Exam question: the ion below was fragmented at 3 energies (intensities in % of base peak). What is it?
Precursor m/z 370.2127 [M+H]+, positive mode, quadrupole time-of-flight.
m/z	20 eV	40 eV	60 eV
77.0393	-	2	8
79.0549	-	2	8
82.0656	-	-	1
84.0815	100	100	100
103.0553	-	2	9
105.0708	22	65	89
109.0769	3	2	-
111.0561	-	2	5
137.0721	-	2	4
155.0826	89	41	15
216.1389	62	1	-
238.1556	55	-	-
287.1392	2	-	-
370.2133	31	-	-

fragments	238.1556 C12H20N3O2+, 216.1389 C14H18NO+, 155.0826 C7H11N2O2+, 105.0708 C8H9+, 84.0815 C5H10N+
formula	C21H27N3O3
smiles	CC(C(=O)N1CCCCC1c1nnc(C2CCOCC2)o1)c1ccccc1
